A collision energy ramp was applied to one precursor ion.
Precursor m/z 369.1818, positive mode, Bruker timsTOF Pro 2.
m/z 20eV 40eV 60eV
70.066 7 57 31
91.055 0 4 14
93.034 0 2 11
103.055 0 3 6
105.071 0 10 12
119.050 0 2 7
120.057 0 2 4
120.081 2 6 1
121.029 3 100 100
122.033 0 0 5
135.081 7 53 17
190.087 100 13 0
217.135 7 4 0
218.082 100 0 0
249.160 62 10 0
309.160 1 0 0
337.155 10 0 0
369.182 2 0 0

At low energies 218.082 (C12H12NO3+) dominates the spectrum; 121.029 (C7H5O2+) does so at high energies.
Question: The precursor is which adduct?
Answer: [M+H]+
Question: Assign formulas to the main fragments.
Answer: 337.155 C20H21N2O3+; 249.160 C14H21N2O2+; 218.082 C12H12NO3+; 190.087 C11H12NO2+; 135.081 C9H11O+; 121.029 C7H5O2+; 105.071 C8H9+; 93.034 C6H5O+
Question: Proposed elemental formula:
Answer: C21H24N2O4
Question: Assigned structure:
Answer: COCc1ccc(CNC(=O)C2CCCN2C(=O)c2ccccc2O)cc1
